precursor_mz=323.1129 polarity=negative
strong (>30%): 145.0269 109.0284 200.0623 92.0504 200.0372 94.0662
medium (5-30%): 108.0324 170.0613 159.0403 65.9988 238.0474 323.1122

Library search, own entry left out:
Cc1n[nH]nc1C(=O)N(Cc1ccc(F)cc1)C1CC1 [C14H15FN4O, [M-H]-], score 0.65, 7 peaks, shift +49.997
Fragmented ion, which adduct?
[M-H]-
What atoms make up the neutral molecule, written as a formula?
C15H15F3N4O
What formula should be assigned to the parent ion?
C15H14F3N4O-
Peak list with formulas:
170.0613 C11H8NO-; 159.0403 C8H6F3-; 145.0269 C7H4F3-
Loss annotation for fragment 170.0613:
C4H6F3N3
Degree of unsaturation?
9
Which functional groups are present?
amide; benzene ring; trifluoromethyl
Compound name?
N-cyclopropyl-5-methyl-N-{[2-(trifluoromethyl)phenyl]methyl}-2H-1,2,3-triazole-4-carboxamide
Proposed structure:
c1cccc(C(F)(F)F)c1CN(C(=O)c1n[nH]nc1C)C1CC1
MS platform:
Bruker timsTOF Pro 2
Energy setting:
40 eV
Collision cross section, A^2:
173.0
